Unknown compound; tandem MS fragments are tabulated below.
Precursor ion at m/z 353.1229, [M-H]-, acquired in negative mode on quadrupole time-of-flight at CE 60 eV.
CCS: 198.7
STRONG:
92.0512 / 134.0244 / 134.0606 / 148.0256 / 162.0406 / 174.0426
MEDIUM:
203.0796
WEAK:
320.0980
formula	C16H17F3N4O2
smiles	C1CCC(c2nc(C(F)(F)F)cn2C)CN1C(=O)c1cc[nH]c(=O)c1
